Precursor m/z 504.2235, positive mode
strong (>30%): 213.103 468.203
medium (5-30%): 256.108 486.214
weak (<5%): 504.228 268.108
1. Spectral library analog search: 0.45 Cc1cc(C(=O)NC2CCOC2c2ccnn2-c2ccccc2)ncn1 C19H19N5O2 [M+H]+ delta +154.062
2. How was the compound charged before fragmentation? [M+H]+
3. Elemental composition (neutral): C27H29N5O5
4. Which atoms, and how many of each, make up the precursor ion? C27H30N5O5+
5. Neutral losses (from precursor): H2O (water) to 486.214; H4O2 (two waters) to 468.203
6. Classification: Benzodiazines
7. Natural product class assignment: Alkaloids > Anthranilic acid alkaloids > Quinazoline alkaloids
8. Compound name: Scequinadoline I
9. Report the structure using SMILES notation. CC(C)C1(O)NC(=O)C(CC2(O)c3ccccc3N3C(=O)C(C)(C)NC32)n2c1nc1ccccc1c2=O
10. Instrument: Orbitrap ID-X
11. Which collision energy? NCE 15%
